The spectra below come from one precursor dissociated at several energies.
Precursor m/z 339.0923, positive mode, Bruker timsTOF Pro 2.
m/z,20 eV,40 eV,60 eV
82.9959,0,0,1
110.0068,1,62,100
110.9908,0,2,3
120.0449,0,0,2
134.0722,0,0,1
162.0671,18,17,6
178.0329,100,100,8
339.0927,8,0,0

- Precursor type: [M+H]+
- Interpreted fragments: 178.0329 C9H8NOS+, 162.0671 C8H8N3O+
- Formula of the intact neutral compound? C17H14N4O2S
- What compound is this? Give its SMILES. Cc1oc(-c2cccs2)nc1COc1ccccc1-c1nnc[nH]1
